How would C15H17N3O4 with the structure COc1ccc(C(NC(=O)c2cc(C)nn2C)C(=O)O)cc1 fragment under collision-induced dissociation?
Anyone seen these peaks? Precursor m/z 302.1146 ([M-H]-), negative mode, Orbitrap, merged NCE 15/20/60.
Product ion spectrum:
over 30%: m/z 54.034, 120.045, 258.124
5 to 30%: m/z 95.061, 118.029, 242.093
up to 5%: m/z 139.051, 162.055, 243.101
